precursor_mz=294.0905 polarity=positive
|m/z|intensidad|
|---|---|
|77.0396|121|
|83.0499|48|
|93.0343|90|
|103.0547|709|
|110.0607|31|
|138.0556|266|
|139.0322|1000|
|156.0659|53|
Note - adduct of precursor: [M+H]+
What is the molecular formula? C15H16ClNO3
Formula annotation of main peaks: 139.0322 C8H8Cl+; 138.0556 C7H8NO2+; 103.0547 C8H7+; 93.0343 C6H5O+; 77.0396 C6H5+
Top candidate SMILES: c1(C(=O)NC(C)c2ccc(Cl)cc2)oc(CO)cc1C
Instrument: Bruker timsTOF Pro 2
CE: 40 eV
